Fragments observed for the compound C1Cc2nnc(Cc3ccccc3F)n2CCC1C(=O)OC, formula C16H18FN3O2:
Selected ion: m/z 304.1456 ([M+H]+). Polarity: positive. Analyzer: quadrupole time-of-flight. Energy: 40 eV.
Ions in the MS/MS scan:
244.125 [100]
304.146 [28]
148.088 [28]
109.046 [10]
190.079 [9]
272.120 [7]
228.094 [4]
133.064 [4]
Collision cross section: 168.0
